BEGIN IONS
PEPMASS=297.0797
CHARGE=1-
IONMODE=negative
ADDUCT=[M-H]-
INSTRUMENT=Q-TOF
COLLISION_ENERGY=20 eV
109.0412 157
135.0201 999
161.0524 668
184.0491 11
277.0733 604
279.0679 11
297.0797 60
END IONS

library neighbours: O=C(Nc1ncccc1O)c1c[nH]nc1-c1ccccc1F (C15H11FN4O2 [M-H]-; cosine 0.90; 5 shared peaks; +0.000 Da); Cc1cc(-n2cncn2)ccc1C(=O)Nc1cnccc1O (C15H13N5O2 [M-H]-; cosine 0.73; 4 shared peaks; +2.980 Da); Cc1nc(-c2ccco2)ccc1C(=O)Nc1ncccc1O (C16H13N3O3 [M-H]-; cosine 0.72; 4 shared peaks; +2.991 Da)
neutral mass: 298.0866
formula: C15H11FN4O2
smiles: O=C(Nc1ccncc1O)c1c[nH]nc1-c1ccccc1F
